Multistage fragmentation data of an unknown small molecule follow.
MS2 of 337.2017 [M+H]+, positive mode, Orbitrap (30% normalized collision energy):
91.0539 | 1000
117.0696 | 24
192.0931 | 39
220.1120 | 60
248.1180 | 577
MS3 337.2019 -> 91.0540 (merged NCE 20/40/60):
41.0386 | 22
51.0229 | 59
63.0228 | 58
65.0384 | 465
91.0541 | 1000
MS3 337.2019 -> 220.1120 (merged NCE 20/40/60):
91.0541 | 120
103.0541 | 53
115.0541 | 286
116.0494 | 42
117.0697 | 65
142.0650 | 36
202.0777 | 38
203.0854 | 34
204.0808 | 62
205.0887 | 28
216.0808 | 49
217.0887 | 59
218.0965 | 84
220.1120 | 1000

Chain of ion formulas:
C20H25N4O+ -(C13H18N4O)-> C7H7+
{"formula": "C20H24N4O", "smiles": "CC(C)(CO)NCc1nn(Cc2ccccc2)nc1-c1ccccc1"}
